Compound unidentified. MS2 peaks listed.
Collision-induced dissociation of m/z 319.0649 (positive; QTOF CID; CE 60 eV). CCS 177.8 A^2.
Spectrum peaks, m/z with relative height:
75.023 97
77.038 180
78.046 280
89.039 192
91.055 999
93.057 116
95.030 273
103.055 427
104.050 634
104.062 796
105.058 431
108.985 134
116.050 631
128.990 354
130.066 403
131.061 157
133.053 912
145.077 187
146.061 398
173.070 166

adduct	[M+H]+
neutral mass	318.0571
precursor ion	C16H13ClFN2O2+
fragments	146.061 C9H8NO+, 130.066 C9H8N+, 128.990 C6H3ClF+, 116.050 C8H6N+, 105.058 C7H7N+, 104.050 C7H6N+, 95.030 C6H4F+, 78.046 C6H6+
diagnostic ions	77.038 = phenyl
formula	C16H12ClFN2O2
groups	amide, nitrile, benzene ring, aryl fluoride, aryl chloride
smiles	N#CCc1ccc(NC(=O)COc2ccc(F)cc2Cl)cc1
